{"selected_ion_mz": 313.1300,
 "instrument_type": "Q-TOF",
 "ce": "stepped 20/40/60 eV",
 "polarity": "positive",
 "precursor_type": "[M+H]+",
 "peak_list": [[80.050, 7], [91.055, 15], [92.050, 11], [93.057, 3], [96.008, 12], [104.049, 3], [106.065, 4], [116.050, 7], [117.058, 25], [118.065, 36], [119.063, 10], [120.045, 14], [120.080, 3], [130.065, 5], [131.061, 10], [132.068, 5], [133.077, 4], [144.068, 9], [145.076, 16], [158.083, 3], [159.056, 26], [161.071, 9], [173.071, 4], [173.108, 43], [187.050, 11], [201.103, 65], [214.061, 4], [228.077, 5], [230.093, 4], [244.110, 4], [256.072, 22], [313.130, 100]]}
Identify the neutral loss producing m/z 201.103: C4H4N2O2. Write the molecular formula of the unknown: C16H16N4O3. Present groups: amide; lactam; pyridine. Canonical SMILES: O=C(NC1CC(=O)N(C2CC2)C1c1cccnc1)c1ccon1.
